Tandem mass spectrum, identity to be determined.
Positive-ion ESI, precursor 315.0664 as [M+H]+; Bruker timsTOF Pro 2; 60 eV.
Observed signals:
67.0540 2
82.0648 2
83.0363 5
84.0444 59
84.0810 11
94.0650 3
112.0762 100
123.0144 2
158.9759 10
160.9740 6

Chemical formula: C14H16Cl2N2O2. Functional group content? amide; lactam; benzene ring; aryl chloride. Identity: 2-(3,4-dichlorophenyl)-N-(1-ethyl-5-oxopyrrolidin-3-yl)acetamide. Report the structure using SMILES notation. CCN1CC(NC(=O)Cc2ccc(Cl)c(Cl)c2)CC1=O.
